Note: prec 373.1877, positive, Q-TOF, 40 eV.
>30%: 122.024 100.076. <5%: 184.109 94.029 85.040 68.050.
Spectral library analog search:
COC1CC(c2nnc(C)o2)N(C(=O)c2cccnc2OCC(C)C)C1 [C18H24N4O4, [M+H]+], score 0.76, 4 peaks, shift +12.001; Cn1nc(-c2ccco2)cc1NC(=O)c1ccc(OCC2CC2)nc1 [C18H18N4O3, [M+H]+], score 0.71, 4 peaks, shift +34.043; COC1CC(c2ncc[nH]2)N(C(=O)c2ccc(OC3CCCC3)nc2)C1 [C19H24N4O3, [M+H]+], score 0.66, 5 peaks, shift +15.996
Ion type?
[M+H]+
Monoisotopic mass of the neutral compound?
372.1798
Chemical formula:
C19H24N4O4
Structure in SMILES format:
C1CCC(Oc2ccc(C(=O)N3CC(OC)CC3c3nnc(C)o3)cn2)C1
